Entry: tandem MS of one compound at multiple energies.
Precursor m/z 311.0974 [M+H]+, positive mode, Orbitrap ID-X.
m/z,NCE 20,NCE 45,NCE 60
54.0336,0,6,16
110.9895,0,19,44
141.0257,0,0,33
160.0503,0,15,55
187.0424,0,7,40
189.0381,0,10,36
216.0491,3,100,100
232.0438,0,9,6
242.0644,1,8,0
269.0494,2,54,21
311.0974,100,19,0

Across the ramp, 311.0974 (C11H10F3N8+) is the base peak at the low end and 216.0491 (C7H5F3N5+) at the high end.
- What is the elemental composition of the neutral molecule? C11H9F3N8
- Translate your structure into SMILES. FC(F)(F)c1nnc2ccc(N3CC(n4nccn4)C3)nn12
